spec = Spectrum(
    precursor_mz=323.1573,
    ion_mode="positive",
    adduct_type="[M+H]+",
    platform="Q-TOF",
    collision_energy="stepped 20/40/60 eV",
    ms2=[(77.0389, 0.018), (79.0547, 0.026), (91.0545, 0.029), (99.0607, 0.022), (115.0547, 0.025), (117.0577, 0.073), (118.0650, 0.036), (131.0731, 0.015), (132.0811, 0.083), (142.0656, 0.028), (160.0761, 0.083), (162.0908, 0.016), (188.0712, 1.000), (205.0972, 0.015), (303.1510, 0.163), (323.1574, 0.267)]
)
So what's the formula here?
C17H20F2N2O2
Annotation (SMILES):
CN1C(=O)CCc2cc(C(=O)NCC3CCCC3(F)F)ccc21
